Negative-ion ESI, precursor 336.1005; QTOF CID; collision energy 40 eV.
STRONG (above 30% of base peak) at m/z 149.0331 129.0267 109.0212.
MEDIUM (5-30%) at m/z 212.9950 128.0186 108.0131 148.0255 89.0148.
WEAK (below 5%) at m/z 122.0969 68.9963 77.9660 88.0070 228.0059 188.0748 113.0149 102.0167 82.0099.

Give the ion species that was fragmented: [M-H]-. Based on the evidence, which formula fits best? C13H18F3N3O2S. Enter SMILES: O=S(=O)(NCCC1=CCCCC1)c1cnn(CC(F)(F)F)c1. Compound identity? N-[2-(cyclohex-1-en-1-yl)ethyl]-1-(2,2,2-trifluoroethyl)-1H-pyrazole-4-sulfonamide.
